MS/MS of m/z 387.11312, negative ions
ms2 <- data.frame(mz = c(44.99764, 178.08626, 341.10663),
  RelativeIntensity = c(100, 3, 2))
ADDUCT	[M+HCOO]-
CANDIDATE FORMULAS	C17H18N4O2S (-0.4 ppm), C25H14N2 (-2.3 ppm), C13H21ClF2N2O4 (-2.6 ppm), C11H24Cl2N6S (-3.2 ppm), C14H25ClFO4P (-4.0 ppm); 36 CHNOPSFCl formulas within 5 ppm
FORMULA	C17H18N4O2S
SMILES	CC(C)Oc1ccc(C(=O)NCc2cn(-c3ccsc3)nn2)cc1
NAME	4-(propan-2-yloxy)-N-{[1-(thiophen-3-yl)-1H-1,2,3-triazol-4-yl]methyl}benzamide
INSTRUMENT	Orbitrap ID-X
COLLISION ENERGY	NCE 15
